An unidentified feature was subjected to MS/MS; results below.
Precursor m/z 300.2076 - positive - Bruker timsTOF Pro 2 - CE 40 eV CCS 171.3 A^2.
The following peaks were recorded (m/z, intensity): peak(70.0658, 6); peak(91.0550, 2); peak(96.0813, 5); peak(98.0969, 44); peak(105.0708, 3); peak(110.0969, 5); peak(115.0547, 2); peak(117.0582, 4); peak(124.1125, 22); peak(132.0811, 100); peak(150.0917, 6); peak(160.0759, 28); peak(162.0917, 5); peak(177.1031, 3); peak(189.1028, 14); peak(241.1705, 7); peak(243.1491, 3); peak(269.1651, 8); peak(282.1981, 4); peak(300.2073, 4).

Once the [M+H]+ adduct is accounted for, M = 300.2076 - 1.0073 = 299.2003 Da.
Against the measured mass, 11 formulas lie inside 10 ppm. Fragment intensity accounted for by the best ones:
C18H25N3O +1.9 ppm, 100%
C8H23F2N9O +3.2 ppm, 84%
C8H26FN9S -4.2 ppm, 55%
C11H22FN9 +7.0 ppm, 77%
Fragment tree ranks C18H25N3O first (+1.9 ppm, RDBE 8).
Formulas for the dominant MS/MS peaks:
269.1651 C17H21N2O+, loss of methylamine (CH5N)
241.1705 C16H21N2+, loss of C2H5NO
189.1028 C11H13N2O+, loss of C7H13N
160.0759 C10H10NO+, loss of C8H16N2
150.0917 C9H12NO+, loss of C9H14N2
132.0811 C9H10N+, loss of C9H16N2O
124.1125 C8H14N+, loss of C10H12N2O
98.0969 C6H12N+, loss of C12H14N2O
70.0658 C4H8N+, loss of C14H18N2O; pyrrolinium (proline/pyrrolidine immonium)
Everything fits N1(C(=O)c2ccc3c(n2)CCCC3)CCC2CCC(C1)N2C, a C18H25N3O molecule.
Why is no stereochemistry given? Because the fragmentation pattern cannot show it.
